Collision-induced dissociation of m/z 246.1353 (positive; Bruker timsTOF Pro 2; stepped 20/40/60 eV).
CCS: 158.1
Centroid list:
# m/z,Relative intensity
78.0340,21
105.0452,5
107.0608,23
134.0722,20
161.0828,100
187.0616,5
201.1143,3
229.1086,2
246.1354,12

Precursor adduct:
[M+H]+
Suggest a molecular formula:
C12H15N5O
Write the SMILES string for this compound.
CCC(N)C(=O)Nc1cnn(-c2ccccn2)c1
